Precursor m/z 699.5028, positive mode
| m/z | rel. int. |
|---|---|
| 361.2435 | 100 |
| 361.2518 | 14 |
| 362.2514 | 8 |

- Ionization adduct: [2M+Na]+
- Monoisotopic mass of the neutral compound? 338.2569
- What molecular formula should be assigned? C19H34N2O3
- Which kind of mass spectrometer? Bruker timsTOF Pro 2
- CE: 60 eV
- Collision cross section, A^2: 269.3
